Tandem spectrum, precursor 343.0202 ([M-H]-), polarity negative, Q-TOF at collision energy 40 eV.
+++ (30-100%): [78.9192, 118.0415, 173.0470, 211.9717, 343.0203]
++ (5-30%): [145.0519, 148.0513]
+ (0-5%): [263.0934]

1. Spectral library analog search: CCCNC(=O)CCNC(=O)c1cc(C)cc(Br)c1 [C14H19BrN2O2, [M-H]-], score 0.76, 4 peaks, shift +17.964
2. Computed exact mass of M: 344.0273
3. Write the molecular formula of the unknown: C15H13BrN4O
4. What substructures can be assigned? amide; benzene ring; pyridine; imidazole; aryl bromide
5. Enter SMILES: Cc1cc(Br)cc(C(=O)NCc2nc3cccnc3[nH]2)c1
